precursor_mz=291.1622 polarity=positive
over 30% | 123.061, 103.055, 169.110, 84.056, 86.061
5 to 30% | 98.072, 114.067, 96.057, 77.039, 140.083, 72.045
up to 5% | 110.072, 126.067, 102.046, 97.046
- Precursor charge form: [M+H]+
- Neutral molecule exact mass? 290.1543
- Deduce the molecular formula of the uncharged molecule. C15H19FN4O
- Write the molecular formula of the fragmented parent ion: C15H20FN4O+
- Proposed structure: CC(c1ccccc1F)N1CCOC(c2nncn2C)C1
- MS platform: Bruker timsTOF Pro 2
- Collision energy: 40 eV
- Collision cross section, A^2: 162.3
